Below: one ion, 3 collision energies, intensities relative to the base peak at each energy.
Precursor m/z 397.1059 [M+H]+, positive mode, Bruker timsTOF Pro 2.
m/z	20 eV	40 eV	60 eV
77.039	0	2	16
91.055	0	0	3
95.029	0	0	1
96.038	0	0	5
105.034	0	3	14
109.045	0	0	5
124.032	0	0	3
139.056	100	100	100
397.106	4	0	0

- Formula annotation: C18H21FN2O3S2
- Elucidated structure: COc1ccc(CSc2ccc(S(=O)(=O)N3CCCCC3)cn2)cc1F
